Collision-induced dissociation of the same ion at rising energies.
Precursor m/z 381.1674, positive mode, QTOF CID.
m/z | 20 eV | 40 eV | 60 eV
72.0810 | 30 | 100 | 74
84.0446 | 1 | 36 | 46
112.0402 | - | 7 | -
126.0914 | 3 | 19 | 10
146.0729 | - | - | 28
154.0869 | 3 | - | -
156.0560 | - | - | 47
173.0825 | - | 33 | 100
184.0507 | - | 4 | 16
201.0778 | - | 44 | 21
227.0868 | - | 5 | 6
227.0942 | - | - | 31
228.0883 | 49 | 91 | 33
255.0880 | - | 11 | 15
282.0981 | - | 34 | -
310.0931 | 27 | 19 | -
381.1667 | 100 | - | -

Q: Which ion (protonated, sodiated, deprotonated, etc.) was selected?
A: [M+H]+
Q: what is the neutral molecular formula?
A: C19H20N6O3
Q: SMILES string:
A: n1(-c2ccc(NC(=O)C3CC(=O)N(CCC)C3)cc2)ncc2c(=O)[nH]cnc21
